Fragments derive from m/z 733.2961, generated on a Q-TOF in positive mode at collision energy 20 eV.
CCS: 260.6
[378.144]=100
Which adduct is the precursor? [2M+Na]+. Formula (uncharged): C19H21N3O4. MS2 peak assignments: 378.144 C19H21N3NaO4+.
